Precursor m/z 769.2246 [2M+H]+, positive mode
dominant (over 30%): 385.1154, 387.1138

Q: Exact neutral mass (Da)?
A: 384.1088
Q: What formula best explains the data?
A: C17H21ClN2O6
Q: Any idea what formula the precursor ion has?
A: C34H43Cl2N4O12+
Q: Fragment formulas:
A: 385.1154 C17H22ClN2O6+
Q: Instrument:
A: Bruker timsTOF Pro 2
Q: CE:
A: 20 eV
Q: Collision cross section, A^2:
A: 263.3
